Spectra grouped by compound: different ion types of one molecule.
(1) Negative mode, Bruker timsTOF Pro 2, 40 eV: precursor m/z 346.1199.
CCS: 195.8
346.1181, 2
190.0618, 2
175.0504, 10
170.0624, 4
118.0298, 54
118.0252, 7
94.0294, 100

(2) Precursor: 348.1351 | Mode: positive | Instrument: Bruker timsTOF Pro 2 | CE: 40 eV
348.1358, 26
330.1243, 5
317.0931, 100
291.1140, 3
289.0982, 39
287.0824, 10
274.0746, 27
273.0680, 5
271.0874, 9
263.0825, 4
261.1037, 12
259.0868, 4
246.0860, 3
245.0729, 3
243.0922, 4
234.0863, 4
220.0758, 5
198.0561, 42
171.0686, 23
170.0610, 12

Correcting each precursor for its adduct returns 347.1272 from 346.1199 as [M-H]-; 347.1278 from 348.1351 as [M+H]+.
Neutral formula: C20H17N3O3. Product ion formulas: from the [M-H]- precursor, 175.0504 C9H7N2O2-; 118.0298 C7H4NO-; 94.0294 C5H4NO-. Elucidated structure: CNC(=O)c1cccc(NC(=O)c2cccc(Oc3ccncc3)c2)c1.
